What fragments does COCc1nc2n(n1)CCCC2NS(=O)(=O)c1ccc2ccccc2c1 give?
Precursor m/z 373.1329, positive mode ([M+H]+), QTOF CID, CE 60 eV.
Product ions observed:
strong (>30%): 150.0907 127.0550 [C10H7+] 149.0828 [C7H9N4+] 83.0480
medium (5-30%): 208.0864 207.0798 96.0564 [C4H6N3+] 181.0771 82.0403 [C3H4N3+] 167.0733 136.0876 [C7H10N3+] 68.0499 [C4H6N+]
CCS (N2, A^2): 188.8
